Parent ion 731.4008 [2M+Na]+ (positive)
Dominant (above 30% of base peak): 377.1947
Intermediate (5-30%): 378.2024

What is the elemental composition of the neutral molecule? C20H26N4O2. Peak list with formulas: 377.1947 C20H26N4NaO2+. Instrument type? Bruker timsTOF Pro 2. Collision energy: 20 eV. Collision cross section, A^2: 277.6.
